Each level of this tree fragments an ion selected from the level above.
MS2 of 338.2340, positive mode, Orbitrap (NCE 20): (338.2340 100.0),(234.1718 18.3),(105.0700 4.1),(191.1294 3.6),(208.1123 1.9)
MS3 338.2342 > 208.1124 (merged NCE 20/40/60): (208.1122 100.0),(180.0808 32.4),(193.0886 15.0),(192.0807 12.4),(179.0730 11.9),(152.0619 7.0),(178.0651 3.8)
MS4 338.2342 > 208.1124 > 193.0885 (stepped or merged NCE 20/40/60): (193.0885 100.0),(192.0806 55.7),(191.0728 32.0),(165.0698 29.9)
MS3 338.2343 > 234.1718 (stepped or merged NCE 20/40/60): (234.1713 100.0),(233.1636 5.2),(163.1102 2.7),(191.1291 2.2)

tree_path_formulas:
C20H28N5+ -(C8H8)-> C12H20N5+
Question: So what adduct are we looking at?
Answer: [M+H]+
Question: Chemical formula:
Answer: C20H27N5
Question: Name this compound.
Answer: 4-[4-(1-phenylethyl)piperazin-1-yl]-6-(pyrrolidin-1-yl)pyrimidine
Question: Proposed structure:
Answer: CC(c1ccccc1)N1CCN(c2cc(N3CCCC3)ncn2)CC1
